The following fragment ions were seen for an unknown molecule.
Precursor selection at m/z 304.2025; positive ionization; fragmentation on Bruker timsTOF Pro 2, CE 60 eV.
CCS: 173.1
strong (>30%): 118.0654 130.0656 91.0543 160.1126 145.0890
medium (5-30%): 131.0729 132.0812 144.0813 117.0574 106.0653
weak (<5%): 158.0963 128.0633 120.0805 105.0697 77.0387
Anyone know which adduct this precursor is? [M+H]+
Proposed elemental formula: C17H25N3O2
Structure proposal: CCNC(=O)CNC(=O)CCN1c2ccccc2CCC1C
